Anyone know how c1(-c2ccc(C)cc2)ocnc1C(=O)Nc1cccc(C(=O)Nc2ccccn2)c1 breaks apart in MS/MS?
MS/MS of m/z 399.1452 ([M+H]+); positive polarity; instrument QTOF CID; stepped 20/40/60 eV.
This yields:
# LARGE (> 30 %)
130.0657, 158.0606, 186.0555, 305.0927, 399.1459
# MEDIUM (5–30 %)
91.0547, 103.0547, 119.0495, 143.0497, 286.0979, 381.1350
# SMALL (≤ 5 %)
78.0347, 120.0465, 196.0861, 251.0827, 277.0978
